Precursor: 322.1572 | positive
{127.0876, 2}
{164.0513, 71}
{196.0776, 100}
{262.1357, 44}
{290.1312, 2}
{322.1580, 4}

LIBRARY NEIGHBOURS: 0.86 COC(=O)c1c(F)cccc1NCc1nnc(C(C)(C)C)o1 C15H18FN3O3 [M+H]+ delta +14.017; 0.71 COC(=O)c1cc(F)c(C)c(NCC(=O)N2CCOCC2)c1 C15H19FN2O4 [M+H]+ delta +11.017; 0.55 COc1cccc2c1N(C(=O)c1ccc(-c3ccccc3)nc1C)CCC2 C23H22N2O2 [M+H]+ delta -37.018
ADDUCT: [M+H]+
CANDIDATE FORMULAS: C16H20FN3O3 (+3.3 ppm), C19H19N3O2 (+6.8 ppm), C11H23N5O4S (+8.9 ppm); 35 CHNOPSFCl formulas within 10 ppm
FORMULA: C16H20FN3O3
FRAGMENTS: 262.1357 C14H17FN3O+, 196.0776 C10H11FNO2+, 164.0513 C9H7FNO+
RDBE: 8
GROUPS: ester, methoxy, aniline nitrogen, benzene ring, aryl fluoride
SMILES: O(C)C(=O)c1cc(F)c(C)c(NCc2nnc(C(C)(C)C)o2)c1
INSTRUMENT: Bruker timsTOF Pro 2
COLLISION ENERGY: 20 eV
CCS: 178.1
